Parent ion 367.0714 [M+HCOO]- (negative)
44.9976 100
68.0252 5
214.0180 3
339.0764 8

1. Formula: C13H14N4O4S
2. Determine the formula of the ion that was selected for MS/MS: C14H15N4O6S-
3. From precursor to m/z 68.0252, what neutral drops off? C12H13NO6S
4. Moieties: ester, methoxy, sulfonamide, benzene ring
5. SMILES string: c1cc(S(=O)(=O)N2CC(n3ccnn3)C2)ccc1C(=O)OC
6. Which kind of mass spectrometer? Orbitrap ID-X, MSn scans merged into one pseudo-MS2
7. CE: stepped or merged NCE 15/20/40/60
